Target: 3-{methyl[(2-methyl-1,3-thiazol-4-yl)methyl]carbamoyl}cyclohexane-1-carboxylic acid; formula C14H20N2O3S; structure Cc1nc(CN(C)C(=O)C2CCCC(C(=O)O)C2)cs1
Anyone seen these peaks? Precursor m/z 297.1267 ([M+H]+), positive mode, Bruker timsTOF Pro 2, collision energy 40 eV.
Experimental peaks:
70.9950; 16
79.0541; 8 C6H7+
81.0700; 67 C6H9+
109.0655; 12 C7H9O+
112.0219; 100 C5H6NS+
114.0176; 5
127.0753; 6 C7H11O2+
143.0644; 13 C6H11N2S+
